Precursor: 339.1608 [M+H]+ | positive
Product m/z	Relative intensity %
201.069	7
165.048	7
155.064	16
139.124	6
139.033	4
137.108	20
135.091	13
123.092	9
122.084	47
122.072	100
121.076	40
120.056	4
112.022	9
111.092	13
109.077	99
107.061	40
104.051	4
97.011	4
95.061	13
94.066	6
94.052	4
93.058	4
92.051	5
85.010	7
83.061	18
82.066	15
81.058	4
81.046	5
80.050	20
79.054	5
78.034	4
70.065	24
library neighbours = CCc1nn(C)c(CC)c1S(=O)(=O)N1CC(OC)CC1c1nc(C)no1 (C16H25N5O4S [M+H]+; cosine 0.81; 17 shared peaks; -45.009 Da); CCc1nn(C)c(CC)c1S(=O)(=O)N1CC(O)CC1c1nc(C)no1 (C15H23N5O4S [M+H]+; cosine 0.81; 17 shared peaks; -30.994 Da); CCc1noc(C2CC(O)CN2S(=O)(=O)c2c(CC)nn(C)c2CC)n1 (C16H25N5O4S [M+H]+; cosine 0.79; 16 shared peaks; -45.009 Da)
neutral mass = 338.1525
formula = C14H22N6O2S
smiles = CCc1nn(C)c(CC)c1S(=O)(=O)NC1CCCn2ncnc21
instrument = Bruker timsTOF Pro 2
collision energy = 60 eV
ccs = 178.1
